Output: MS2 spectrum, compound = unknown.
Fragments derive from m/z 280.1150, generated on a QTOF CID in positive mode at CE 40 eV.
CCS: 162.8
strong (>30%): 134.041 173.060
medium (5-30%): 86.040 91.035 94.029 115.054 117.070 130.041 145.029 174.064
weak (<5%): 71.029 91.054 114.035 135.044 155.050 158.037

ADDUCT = [M+H]+
FORMULA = C15H15F2NO2
SMILES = CCc1ccc2occ(C(=O)N3CC(F)C(F)C3)c2c1
